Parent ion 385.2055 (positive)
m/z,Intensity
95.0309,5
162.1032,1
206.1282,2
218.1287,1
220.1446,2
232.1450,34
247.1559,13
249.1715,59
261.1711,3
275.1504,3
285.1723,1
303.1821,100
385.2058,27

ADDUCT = [M+H]+
NEUTRAL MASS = 384.1973
CANDIDATE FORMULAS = C13H24N10O4 (+0.1 ppm), C16H31F2N2O4P (-1.9 ppm), C18H26F2N4O3 (+2.4 ppm), C19H35Cl2FO2 (-4.1 ppm), C16H25F5N4O (+8.8 ppm); 68 CHNOPSFCl formulas within 10 ppm
FORMULA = C18H26F2N4O3
NAME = 3-(2,2-difluoroethoxy)-1-{4-[4-(morpholin-4-yl)pyrimidin-2-yl]piperidin-1-yl}propan-1-one
SMILES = O=C(CCOCC(F)F)N1CCC(c2nccc(N3CCOCC3)n2)CC1
INSTRUMENT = Bruker timsTOF Pro 2
COLLISION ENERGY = 40 eV
CCS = 188.8
